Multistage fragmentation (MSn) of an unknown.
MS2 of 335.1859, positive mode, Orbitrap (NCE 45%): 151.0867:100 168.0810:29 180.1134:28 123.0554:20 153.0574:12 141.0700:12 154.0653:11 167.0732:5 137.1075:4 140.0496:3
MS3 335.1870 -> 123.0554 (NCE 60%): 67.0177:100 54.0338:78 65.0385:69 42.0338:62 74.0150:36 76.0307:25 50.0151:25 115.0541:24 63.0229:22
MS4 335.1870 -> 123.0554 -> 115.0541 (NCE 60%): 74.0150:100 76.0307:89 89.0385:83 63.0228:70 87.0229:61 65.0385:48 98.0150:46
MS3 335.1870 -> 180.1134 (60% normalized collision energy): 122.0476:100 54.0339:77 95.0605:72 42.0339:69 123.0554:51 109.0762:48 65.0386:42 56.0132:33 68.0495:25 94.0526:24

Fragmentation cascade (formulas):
C20H23N4O+ -(C14H16N2)-> C6H7N2O+
C20H23N4O+ -(C11H9N)-> C9H14N3O+
1. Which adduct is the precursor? [M+H]+
2. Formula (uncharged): C20H22N4O
3. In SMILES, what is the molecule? CCn1nc(C)c(C(=O)N2CC=C(c3ccc(C#N)cc3)CC2)c1C
4. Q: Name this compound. 4-[1-(1-ethyl-3,5-dimethyl-1H-pyrazole-4-carbonyl)-1,2,3,6-tetrahydropyridin-4-yl]benzonitrile
